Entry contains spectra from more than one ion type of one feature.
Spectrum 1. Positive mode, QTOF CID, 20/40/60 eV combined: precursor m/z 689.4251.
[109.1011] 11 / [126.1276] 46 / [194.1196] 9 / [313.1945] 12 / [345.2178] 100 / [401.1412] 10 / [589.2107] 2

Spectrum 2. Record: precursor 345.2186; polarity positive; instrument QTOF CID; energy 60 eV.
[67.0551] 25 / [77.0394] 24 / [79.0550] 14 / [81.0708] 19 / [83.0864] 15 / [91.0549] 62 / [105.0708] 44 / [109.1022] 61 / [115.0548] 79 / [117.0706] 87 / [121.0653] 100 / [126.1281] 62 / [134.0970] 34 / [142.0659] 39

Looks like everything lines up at 344.2089 from 689.4251 as [2M+H]+, 344.2113 from 345.2186 as [M+H]+ neutral.
FORMULA	C20H28N2O3
FRAGMENTS	from the [2M+H]+ precursor, 345.2178 C20H29N2O3+, 126.1276 C8H16N+, 109.1011 C8H13+
SMILES	c1cccc(C(C)(CNC(=O)NC2CC23CCCCC3)C(=O)OC)c1
NAME	methyl 2-methyl-2-phenyl-3-[({spiro[2.5]octan-1-yl}carbamoyl)amino]propanoate
